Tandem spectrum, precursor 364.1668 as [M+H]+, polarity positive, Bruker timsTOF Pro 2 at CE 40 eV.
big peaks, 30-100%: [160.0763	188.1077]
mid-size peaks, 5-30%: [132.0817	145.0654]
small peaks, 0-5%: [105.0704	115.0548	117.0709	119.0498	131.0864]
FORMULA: C21H21N3O3
NAME: 1'-{[3-(4-methoxyphenyl)-1,2,4-oxadiazol-5-yl]methyl}-3H-spiro[2-benzofuran-1,3'-pyrrolidine]
SMILES: O(C)c1ccc(-c2noc(CN3CCC4(C3)OCc3ccccc34)n2)cc1
